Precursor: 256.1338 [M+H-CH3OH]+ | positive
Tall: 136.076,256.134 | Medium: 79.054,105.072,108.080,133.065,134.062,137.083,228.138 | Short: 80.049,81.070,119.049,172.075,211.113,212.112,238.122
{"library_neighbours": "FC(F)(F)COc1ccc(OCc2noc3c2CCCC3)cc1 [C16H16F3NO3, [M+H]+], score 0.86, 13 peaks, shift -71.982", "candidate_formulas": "C14H22FNO4 (-1.9 ppm), C17H21NO3 (+2.1 ppm), C15H23F2NS (+2.8 ppm), C11H23F2NO5 (-5.9 ppm), C15H18FN5 (-6.6 ppm); 16 CHNOPSFCl formulas within 10 ppm", "formula": "C17H21NO3", "groups": "methoxy, benzene ring", "smiles": "O(C)CCc1ccc(OCc2noc3c2CCCC3)cc1", "instrument": "Bruker timsTOF Pro 2", "collision_energy": "20 eV", "ccs": "162.0"}
